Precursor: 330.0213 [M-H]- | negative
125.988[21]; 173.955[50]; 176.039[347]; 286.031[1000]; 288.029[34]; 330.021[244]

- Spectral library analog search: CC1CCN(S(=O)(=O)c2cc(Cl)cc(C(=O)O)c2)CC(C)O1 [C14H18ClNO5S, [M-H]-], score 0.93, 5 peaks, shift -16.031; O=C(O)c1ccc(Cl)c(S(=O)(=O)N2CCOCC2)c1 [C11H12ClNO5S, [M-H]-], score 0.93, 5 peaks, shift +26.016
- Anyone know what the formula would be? C13H14ClNO5S
- Top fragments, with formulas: 286.031 C12H13ClNO3S-, 176.039 C6H10NO3S-, 173.955 C6H3ClO2S-
- Which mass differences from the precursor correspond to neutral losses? CO2 (carbon dioxide) to 286.031
- Best-matching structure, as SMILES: O=S(=O)(c1cc(Cl)cc(C(=O)O)c1)N1CC2COCC2C1
- Instrument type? Bruker timsTOF Pro 2
- Collision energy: 20 eV
- Collision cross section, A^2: 171.9
